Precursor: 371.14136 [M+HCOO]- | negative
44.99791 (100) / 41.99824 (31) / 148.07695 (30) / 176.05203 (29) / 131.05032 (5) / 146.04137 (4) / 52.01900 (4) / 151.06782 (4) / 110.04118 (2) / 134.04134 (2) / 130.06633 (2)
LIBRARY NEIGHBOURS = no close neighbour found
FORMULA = C19H19FN2O2
GROUPS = amide; lactam; benzene ring; aryl fluoride
SMILES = C(Cc1ccccc1)C(=O)NC1CC(=O)N(c2ccc(F)cc2)C1
INSTRUMENT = Orbitrap ID-X
COLLISION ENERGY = NCE 60%
